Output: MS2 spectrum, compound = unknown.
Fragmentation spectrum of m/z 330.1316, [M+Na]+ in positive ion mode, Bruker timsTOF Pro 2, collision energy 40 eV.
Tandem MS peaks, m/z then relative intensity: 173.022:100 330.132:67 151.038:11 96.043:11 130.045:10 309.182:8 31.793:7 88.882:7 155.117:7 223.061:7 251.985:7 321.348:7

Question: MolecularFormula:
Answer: C16H21NO5
Question: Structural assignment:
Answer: COc1cccc(C(=O)NC2(CC(=O)O)CCCCC2)c1O
